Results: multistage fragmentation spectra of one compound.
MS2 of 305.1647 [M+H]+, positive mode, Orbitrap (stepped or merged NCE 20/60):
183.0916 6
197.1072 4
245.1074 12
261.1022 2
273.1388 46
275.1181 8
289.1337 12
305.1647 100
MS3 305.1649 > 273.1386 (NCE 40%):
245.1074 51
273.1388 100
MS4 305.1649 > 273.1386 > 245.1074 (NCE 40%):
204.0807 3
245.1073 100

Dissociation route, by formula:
C20H21N2O+ -(CH4O)-> C19H17N2+ -(C2H4)-> C17H13N2+
{"formula": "C20H20N2O", "smiles": "COc1ccccc1Nc1c2c(nc3ccccc13)CCCC2"}
